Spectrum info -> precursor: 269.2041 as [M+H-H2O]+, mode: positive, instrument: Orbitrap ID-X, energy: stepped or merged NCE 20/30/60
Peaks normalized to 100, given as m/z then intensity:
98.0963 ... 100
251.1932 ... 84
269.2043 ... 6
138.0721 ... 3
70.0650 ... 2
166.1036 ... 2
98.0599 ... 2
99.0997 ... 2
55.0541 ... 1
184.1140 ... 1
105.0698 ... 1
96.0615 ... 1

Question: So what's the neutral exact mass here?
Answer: 286.2064
Question: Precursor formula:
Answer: C13H26BN2O3+
Question: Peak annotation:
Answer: 251.1932 C13H24BN2O2+; 98.0963 C6H12N+
Question: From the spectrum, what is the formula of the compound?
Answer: C13H27BN2O4
Question: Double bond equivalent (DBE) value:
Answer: 2
Question: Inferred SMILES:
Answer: NC(CCCCB(O)O)(CCN1CCCCC1)C(=O)O
Question: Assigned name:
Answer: Arginase inhibitor 1
